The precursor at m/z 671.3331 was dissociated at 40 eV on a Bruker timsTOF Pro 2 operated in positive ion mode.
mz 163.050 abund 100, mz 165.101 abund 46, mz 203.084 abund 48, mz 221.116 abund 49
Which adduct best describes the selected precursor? [2M+H]+. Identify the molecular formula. C20H21N3O2. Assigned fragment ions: 165.101 C9H13N2O+; 163.050 C8H7N2O2+. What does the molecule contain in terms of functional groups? amide; benzene ring; pyridine. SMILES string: O=C(NCC(=O)N(C1CC1)C1CCc2ccccc21)c1ccccn1.
